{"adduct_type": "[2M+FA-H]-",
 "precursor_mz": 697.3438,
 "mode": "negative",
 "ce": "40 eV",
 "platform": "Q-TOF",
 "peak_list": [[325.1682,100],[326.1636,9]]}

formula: C18H22N4O2
